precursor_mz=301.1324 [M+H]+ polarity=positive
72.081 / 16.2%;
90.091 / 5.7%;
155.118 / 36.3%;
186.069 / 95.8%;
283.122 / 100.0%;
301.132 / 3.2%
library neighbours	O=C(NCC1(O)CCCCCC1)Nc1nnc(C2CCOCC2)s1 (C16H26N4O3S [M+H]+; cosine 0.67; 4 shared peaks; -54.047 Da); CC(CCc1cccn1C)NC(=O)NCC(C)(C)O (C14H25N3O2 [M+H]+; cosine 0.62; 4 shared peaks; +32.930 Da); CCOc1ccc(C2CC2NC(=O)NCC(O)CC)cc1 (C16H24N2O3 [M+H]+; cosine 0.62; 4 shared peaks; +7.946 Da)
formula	C14H21ClN2O3
neutral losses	H2O (water) to 283.122
smiles	CC(CNC(=O)NCC(C)(C)O)Oc1cccc(Cl)c1
instrument	Bruker timsTOF Pro 2
collision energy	20/40/60 eV combined
